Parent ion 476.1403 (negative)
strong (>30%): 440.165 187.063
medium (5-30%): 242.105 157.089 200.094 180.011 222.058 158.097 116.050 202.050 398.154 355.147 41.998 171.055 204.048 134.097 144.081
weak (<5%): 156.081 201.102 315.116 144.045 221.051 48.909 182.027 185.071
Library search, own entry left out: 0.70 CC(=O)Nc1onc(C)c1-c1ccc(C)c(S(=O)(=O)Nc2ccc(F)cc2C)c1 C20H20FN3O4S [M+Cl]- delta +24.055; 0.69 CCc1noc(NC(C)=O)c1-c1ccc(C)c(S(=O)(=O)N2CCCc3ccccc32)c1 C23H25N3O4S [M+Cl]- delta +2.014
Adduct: [M+Cl]-
Formulas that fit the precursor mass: C13H28ClF4N7OS (+1.9 ppm), C15H28F5N3O4S (-2.7 ppm), C23H27N3O4S (-3.0 ppm), C26H29ClFNS (+3.6 ppm), C22H25FN5O2P (-4.7 ppm); 90 CHNOPSFCl formulas within 5 ppm
Molecular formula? C23H27N3O4S
Fragment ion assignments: 222.058 C11H12NO2S-, 180.011 C8H6NO2S-, 158.097 C11H12N-, 157.089 C11H11N-, 116.050 C8H6N-
Which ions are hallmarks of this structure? 41.998 = cyanate
Total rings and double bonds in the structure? 12
Molecular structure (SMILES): CCc1noc(NC(C)=O)c1-c1ccc(C)c(S(=O)(=O)Nc2c(C)cc(C)cc2C)c1
Name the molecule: N-(3-ETHYL-4-{4-METHYL-3-[(2,4,6-TRIMETHYLPHENYL)SULFAMOYL]PHENYL}-1,2-OXAZOL-5-YL)ACETAMIDE
Which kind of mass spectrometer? Orbitrap ID-X
Collision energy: NCE 15/20/60 merged
